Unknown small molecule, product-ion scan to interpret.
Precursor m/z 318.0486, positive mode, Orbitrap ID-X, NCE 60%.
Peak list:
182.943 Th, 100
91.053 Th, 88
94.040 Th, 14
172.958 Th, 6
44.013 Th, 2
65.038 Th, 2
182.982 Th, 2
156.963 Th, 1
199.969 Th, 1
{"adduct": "[M+H]+", "formula": "C16H16BrNO", "smiles": "O=C(NCCCc1ccccc1)c1ccccc1Br"}
